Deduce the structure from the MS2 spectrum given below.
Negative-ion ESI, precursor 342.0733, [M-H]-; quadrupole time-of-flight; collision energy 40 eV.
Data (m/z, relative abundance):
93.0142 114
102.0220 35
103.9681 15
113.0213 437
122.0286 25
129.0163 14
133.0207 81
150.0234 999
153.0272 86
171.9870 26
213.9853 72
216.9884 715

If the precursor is [M-H]-, then M = 342.0733 + 1.0073 = 343.0806 Da.
91 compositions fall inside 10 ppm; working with C14H15F2N3O3S (+1.0 ppm; RDBE 8).
Breaking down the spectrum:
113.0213 C6H3F2-, loss of C8H11N3O3S
102.0220 C6H2N2-, loss of C8H12F2NO3S
93.0142 C6H2F-, loss of C8H12FN3O3S
Possible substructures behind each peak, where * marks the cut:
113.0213 *c1c(F)cccc1F
These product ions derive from O=S(=O)(Nc1nnc(CC2CCCC2)o1)c1c(F)cccc1F, molecular formula C14H15F2N3O3S.
